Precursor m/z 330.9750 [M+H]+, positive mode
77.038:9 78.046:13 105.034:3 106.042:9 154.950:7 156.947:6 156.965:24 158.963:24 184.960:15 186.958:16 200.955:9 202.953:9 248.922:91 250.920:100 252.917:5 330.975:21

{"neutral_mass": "329.9674", "formula": "C11H11BrN2O3S", "fragments": "248.922 C7H6BrO3S+; 184.960 C7H6BrO+; 156.965 C6H6Br+; 154.950 C6H4Br+; 106.042 C7H6O+; 105.034 C7H5O+; 78.046 C6H6+; 77.038 C6H5+", "diagnostic_ions": "77.038 = phenyl", "smiles": "COc1ccc(Br)cc1S(=O)(=O)n1ccc(C)n1", "instrument": "Bruker timsTOF Pro 2", "collision_energy": "20 eV", "ccs": "158.8"}
